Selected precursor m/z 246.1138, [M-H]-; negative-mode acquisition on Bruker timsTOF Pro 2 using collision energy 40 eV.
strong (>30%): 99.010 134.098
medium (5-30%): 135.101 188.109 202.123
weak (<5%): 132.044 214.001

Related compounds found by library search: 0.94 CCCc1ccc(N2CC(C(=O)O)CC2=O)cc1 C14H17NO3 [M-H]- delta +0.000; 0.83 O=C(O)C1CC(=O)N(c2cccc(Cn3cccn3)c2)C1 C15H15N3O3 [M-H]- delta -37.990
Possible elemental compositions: C14H17NO3 (+0.9 ppm), C7H17N7OS (-1.8 ppm), C9H18ClN5O (+4.4 ppm), C8H18N5O2P (+5.1 ppm); 9 CHNOPSFCl formulas within 10 ppm
Which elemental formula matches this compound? C14H17NO3
Which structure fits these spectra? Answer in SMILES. CC(C)c1ccc(N2CC(C(=O)O)CC2=O)cc1
